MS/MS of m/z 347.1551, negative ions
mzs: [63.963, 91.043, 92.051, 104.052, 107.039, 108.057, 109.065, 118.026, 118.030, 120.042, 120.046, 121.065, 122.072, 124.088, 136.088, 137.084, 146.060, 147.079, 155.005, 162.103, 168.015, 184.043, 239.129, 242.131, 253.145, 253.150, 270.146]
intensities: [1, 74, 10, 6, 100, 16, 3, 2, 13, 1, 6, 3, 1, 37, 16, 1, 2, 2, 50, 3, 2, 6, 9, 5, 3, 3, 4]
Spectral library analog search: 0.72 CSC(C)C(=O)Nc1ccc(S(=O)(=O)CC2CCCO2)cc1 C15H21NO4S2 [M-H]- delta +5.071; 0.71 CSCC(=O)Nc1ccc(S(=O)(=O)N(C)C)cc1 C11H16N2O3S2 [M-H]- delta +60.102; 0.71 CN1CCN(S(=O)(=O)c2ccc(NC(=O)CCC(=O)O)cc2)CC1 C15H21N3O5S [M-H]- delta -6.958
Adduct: [M-H]-
Give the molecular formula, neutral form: C17H24N4O2S
Which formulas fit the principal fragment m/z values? 239.129 C14H15N4-, 184.043 C8H10NO2S-, 136.088 C7H10N3-, 124.088 C6H10N3-, 108.057 C5H6N3-, 104.052 C7H6N-, 92.051 C6H6N-, 91.043 C6H5N-
Best-matching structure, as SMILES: CCS(=O)(=O)c1ccc(NC2CCc3nc(C(C)C)nn3C2)cc1
Instrument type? Bruker timsTOF Pro 2
Energy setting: 60 eV
Collision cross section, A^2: 194.2
